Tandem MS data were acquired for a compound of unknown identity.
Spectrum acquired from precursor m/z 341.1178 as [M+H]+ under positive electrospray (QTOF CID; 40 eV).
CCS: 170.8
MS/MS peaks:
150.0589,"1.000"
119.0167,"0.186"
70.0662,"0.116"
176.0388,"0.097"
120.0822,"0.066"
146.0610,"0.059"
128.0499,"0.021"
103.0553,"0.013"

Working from [M+H]+: M = 341.1178 - 1.0073 = 340.1105 Da.
Taking C15H20N2O5S from the 80 candidates at 10 ppm (+3.6 ppm error, RDBE 7).
How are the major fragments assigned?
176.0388 C6H10NO3S+, loss of C9H11NO2
150.0589 C5H12NO2S+, loss of C10H9NO3
120.0822 C8H10N+, loss of C7H11NO5S; phenylalanine immonium
119.0167 C4H7O2S+, loss of C11H14N2O3
70.0662 C4H8N+, loss of C11H13NO5S
It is (2R)-2-{[(1,1-dioxo-1lambda6-thiolan-3-yl)(methyl)carbamoyl]amino}-3-phenylpropanoic acid, C15H20N2O5S; SMILES string CN(C(=O)NC(Cc1ccccc1)C(=O)O)C1CCS(=O)(=O)C1.
